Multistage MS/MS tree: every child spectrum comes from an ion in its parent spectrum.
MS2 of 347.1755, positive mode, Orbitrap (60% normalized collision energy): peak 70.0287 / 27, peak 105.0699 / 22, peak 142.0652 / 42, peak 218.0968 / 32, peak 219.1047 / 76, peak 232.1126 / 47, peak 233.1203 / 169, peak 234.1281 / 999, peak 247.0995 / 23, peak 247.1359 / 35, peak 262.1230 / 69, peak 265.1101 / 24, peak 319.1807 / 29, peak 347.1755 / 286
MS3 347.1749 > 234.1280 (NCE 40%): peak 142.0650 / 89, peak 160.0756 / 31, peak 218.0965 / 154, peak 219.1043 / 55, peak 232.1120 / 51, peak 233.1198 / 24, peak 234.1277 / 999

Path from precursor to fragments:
C22H23N2O2+ -(C5H7NO2)-> C17H16N+
- Precursor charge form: [M+H]+
- Predicted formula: C22H22N2O2
- Elucidated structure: Cc1ccc(-c2cc(C(=O)N3CCOCC3)c3cccc(C)c3n2)cc1
